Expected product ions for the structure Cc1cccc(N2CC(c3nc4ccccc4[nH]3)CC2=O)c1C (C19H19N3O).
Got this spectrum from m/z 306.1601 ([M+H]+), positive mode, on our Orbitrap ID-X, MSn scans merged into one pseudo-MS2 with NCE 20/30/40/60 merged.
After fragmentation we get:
79.054 217
95.049 221
105.070 352
131.060 337
134.096 999
145.076 123
173.071 522
306.160 166
